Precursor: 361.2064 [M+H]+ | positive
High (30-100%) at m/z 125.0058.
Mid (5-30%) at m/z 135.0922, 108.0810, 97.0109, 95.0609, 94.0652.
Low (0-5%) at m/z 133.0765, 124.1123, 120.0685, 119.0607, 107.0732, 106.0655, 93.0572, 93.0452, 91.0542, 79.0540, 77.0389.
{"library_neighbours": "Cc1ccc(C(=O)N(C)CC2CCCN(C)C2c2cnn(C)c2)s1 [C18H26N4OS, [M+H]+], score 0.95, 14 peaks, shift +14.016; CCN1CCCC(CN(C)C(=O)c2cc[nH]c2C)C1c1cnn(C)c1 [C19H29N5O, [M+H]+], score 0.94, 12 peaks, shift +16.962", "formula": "C19H28N4OS", "precursor_ion": "C19H29N4OS+", "fragments": "135.0922 C8H11N2+, 125.0058 C6H5OS+, 95.0609 C5H7N2+", "name": "N-{[(2R,3S)-1-ethyl-2-(1-methyl-1H-pyrazol-4-yl)piperidin-3-yl]methyl}-N,3-dimethylthiophene-2-carboxamide", "smiles": "CCN1CCCC(CN(C)C(=O)c2sccc2C)C1c1cnn(C)c1", "instrument": "Bruker timsTOF Pro 2", "collision_energy": "60 eV", "ccs": "188.7"}
